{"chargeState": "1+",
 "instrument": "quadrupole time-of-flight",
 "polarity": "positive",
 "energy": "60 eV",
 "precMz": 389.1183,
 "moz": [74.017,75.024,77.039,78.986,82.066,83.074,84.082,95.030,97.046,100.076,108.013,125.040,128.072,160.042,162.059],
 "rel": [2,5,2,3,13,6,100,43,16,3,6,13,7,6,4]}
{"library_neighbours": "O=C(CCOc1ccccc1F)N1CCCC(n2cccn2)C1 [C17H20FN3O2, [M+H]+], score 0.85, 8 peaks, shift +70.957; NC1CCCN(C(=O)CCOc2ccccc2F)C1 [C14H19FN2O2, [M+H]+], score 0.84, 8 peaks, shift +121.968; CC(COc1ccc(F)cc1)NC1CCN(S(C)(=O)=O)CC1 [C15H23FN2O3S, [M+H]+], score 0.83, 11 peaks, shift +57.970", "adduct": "[M+H]+", "candidate_formulas": "C16H21FN2O6S (+1.5 ppm), C18H19F3O6 (-6.1 ppm), C13H22ClF5O5 (+8.8 ppm); 161 CHNOPSFCl formulas within 10 ppm", "formula": "C16H21FN2O6S", "fragments": "128.072 C6H10NO2+, 125.040 C7H6FO+, 108.013 C2H6NO2S+, 97.046 C6H6F+, 95.030 C6H4F+, 84.082 C5H10N+, 83.074 C5H9N+, 82.066 C5H8N+", "diagnostic_ions": "84.082 = tetrahydropyridinium (piperidine type)", "smiles": "C1CC(N(CC(=O)O)C(=O)COc2ccc(F)cc2)CCN1S(C)(=O)=O"}
